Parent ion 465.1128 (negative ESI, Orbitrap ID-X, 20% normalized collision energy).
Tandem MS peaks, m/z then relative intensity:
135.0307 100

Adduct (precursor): [M+Cl]-. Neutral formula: C24H19FN4O3. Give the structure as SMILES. c1(F)ccc(-c2cnc(-c3ccccc3C(=O)NCc3ccc(NC(N)=O)cc3)o2)cc1.
